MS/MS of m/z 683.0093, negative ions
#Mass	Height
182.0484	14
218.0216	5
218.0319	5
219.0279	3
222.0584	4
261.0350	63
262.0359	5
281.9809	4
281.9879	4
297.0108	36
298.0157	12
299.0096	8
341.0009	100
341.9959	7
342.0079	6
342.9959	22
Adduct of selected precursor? [2M-H]-
MONOISOTOPIC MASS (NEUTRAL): 342.0077
What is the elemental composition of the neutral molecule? C13H11ClN2O5S
How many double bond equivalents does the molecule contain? 9
Compound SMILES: COc1ccc(S(=O)(=O)Nc2ccc(Cl)c(C(=O)O)c2)cn1
Instrument: Bruker timsTOF Pro 2
Energy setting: 60 eV
Collision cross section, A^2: 230.2
